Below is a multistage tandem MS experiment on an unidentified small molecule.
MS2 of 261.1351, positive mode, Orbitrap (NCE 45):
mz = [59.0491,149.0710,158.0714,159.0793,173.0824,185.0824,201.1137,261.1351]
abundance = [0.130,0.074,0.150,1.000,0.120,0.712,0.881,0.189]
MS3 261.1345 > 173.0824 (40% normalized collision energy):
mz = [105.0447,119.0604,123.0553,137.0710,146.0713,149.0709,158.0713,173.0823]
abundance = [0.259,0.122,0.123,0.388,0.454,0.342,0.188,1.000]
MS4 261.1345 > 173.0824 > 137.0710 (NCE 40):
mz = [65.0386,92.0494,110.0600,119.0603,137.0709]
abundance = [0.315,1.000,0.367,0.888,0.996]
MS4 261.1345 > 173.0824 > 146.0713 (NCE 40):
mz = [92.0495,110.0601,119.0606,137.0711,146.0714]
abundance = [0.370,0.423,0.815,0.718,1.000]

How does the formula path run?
C13H17N4O2+ -(C4H8O2)-> C9H9N4+ -(CHN)-> C8H8N3+
{"adduct": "[M+H]+", "formula": "C13H16N4O2", "smiles": "COC(C)C(=O)NCc1ccnc(-n2ccnc2)c1"}
